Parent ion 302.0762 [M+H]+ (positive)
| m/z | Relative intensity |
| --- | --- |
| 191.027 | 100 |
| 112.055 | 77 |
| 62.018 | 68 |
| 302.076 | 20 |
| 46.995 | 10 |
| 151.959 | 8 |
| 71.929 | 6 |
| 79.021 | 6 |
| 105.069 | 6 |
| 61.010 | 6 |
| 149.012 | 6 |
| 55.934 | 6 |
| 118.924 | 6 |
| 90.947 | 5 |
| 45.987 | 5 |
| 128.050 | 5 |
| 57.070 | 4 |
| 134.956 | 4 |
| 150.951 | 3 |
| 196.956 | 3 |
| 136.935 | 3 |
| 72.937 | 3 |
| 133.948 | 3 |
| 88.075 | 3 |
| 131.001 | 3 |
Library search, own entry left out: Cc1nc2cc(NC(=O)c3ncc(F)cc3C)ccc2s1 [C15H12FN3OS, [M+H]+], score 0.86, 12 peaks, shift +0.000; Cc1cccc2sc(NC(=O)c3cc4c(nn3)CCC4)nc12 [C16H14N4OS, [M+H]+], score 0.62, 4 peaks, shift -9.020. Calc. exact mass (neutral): 301.0685. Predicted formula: C15H12FN3OS. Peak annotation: 191.027 C9H7N2OS+; 112.055 C6H7FN+. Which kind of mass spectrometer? Orbitrap ID-X. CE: NCE 45.
